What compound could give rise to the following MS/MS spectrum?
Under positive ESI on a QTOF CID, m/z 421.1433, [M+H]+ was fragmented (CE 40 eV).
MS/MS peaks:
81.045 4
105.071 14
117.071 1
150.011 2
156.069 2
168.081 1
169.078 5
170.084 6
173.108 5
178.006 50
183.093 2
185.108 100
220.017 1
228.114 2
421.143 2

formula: C23H21ClN4O2
smiles: c1cn(CCc2ccccc2)c(CNC(=O)c2c(-c3ccccc3Cl)noc2C)n1
